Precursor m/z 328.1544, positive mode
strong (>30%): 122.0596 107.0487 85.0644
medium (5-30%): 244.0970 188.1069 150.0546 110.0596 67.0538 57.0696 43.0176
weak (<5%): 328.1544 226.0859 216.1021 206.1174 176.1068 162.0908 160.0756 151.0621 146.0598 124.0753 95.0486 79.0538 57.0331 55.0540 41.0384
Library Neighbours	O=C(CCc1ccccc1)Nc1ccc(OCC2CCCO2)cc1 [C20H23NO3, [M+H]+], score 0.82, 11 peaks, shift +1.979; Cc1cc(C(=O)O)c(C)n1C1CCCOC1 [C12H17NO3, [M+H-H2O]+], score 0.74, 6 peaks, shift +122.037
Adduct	[M+H]+
Formula	C19H21NO4
Diagnostic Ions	57.0696 = butyl cation
Smiles	O=C(COc1ccccc1)Nc1cccc(OCC2CCCO2)c1
Name	2-phenoxy-N-[3-(tetrahydro-2-furanylmethoxy)phenyl]acetamide
Instrument	Orbitrap ID-X
Collision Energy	30% (normalized)
